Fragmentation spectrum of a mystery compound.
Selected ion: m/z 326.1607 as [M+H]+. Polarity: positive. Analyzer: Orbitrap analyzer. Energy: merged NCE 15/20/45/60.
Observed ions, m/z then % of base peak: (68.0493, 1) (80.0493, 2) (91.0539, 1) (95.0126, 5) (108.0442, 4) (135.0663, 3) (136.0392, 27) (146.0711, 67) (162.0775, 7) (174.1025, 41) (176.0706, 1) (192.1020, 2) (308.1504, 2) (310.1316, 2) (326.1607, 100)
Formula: C17H19N5O2
Smiles: CCn1c(CCNC(=O)c2ccc(OC)nc2)nc2cccnc21
